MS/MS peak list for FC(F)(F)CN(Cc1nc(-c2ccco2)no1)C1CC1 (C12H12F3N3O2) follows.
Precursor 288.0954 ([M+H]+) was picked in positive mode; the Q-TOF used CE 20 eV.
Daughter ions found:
**abundant (over 30%)** 152.069
**less abundant (5 to 30%)** 149.072
**low abundance (up to 5%)** 110.022
Ion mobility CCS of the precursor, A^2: 161.1
